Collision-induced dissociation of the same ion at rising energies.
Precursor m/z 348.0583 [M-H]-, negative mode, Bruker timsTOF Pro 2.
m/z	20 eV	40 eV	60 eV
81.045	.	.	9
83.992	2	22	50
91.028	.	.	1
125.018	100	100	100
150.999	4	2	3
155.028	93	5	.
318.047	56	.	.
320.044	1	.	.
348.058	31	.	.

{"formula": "C16H16ClN3O2S", "smiles": "O=C(Nc1nc2c(s1)COCC2)NC1(c2cccc(Cl)c2)CC1"}
